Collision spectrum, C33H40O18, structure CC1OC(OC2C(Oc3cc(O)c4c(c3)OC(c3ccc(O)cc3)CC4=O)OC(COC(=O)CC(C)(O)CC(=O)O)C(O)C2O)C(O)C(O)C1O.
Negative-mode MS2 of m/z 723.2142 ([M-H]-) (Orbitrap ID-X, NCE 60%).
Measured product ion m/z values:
strong (>30%): 119.0501 151.0036
medium (5-30%): 65.0029 93.0343 107.0136 125.0241 177.0191 271.0608
weak (<5%): 57.0342 83.0134 145.0292 165.0191 227.0714
